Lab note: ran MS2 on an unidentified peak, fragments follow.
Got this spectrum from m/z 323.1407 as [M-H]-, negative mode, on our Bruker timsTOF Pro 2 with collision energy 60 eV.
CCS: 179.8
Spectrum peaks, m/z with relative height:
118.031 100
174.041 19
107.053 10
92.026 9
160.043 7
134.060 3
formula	C19H20N2O3
groups	amide; benzene ring
smiles	CCOc1cccc(C(C)NC(=O)Cc2noc3ccccc23)c1
